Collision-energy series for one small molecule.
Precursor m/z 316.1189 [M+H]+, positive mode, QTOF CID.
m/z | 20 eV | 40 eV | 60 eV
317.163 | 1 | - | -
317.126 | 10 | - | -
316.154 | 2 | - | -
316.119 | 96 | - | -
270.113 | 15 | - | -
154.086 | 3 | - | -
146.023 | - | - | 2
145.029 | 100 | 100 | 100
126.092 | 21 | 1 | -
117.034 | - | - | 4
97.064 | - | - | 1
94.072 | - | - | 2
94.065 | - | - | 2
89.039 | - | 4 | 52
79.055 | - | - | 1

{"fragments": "270.113 C16H16NO3+, 145.029 C9H5O2+, 126.092 C7H12NO+, 89.039 C7H5+", "formula": "C17H17NO5", "smiles": "O=C(c1coc2ccccc12)N1CC2COCCC2(C(=O)O)C1"}
